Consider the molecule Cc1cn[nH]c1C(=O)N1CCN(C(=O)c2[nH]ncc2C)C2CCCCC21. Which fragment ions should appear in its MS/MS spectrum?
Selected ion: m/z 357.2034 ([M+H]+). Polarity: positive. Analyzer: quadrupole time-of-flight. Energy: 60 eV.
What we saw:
79.0545 2 C6H7+
81.0452 3 C4H5N2+
81.0708 3 C6H9+
98.0969 3 C6H12N+
108.0560 94 C5H6N3+
109.0400 100 C5H5N2O+
152.0822 40 C7H10N3O+
Ion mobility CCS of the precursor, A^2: 181.6
